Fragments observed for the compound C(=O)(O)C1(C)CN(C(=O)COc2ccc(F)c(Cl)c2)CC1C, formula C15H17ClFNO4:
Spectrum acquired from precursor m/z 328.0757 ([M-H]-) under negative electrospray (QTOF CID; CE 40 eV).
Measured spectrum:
226.0801(5) C12H14ClFN-
202.0081(2) C8H6ClFNO2-
144.9864(100) C6H3ClFO-
144.0018(5)
142.0873(7) C7H12NO2-
109.0091(3) C6H2FO-
CCS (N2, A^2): 188.3
